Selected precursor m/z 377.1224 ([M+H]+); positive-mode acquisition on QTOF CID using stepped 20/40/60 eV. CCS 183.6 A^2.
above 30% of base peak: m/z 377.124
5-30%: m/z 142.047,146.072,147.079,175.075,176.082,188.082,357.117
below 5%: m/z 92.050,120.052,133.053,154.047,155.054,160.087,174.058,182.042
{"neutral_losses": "FH (hydrogen fluoride) to 357.117", "formula": "C18H15F3N4O2", "groups": "amide, benzene ring, trifluoromethyl", "smiles": "Cn1ncnc1-c1ccc(OCC(=O)Nc2cccc(C(F)(F)F)c2)cc1"}
